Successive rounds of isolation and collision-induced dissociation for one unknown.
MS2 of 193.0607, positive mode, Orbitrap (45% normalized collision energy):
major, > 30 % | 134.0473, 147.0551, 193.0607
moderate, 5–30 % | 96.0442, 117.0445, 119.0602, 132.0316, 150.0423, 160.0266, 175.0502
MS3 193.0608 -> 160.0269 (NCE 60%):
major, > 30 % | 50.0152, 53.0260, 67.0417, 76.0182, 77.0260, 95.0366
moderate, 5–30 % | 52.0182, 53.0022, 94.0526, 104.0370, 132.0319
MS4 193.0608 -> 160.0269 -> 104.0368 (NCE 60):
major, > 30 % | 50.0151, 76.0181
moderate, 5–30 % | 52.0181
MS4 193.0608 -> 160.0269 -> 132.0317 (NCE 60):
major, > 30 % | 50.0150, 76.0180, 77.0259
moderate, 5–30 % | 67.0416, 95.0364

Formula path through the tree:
C9H9N2O3+ -(CH5O)-> C8H4N2O2+ -(C2O2)-> C6H4N2+
C9H9N2O3+ -(CH5O)-> C8H4N2O2+ -(CO)-> C7H4N2O+
1. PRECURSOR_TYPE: [M+H]+
2. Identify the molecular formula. C9H8N2O3
3. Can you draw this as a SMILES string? COc1ccn2ccnc2c1C(=O)O
4. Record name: 7-METHOXYIMIDAZO[1,2-A]PYRIDINE-8-CARBOXYLIC ACID
